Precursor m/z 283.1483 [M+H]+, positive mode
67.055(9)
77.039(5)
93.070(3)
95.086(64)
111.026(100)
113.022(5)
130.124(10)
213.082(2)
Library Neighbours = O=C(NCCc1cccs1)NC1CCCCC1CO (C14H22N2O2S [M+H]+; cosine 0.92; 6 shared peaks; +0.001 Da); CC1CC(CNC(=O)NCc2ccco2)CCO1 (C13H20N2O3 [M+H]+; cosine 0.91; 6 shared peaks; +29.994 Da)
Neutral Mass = 282.1402
Formula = C14H22N2O2S
Fragments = 130.124 C7H16NO+; 111.026 C6H7S+; 95.086 C7H11+; 93.070 C7H9+; 77.039 C6H5+; 67.055 C5H7+
Smiles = Cc1ccsc1CNC(=O)NC1CCCCC1CO
Instrument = Bruker timsTOF Pro 2
Collision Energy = 40 eV
Ccs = 164.7
